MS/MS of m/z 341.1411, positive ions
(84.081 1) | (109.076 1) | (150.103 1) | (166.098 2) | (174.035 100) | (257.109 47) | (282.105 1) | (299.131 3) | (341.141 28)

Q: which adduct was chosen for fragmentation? [M+H]+
Calc. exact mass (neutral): 340.1336
Formulas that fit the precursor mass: C10H19ClF2N8O (-0.1 ppm), C12H25ClN4O3S (+0.7 ppm), C18H17FN4O2 (+0.8 ppm), C17H24O5S (-1.8 ppm), C13H20F4N4S (-1.9 ppm); 28 CHNOPSFCl formulas within 5 ppm
Which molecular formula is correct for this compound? C18H17FN4O2
Major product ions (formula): 257.109 C15H14FN2O+; 174.035 C10H5FNO+
Proposed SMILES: Cc1nc(C2CCCCN2C(=O)c2cnc3ccc(F)cc3c2)no1
Instrument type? Orbitrap ID-X
Collision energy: 20% (normalized)
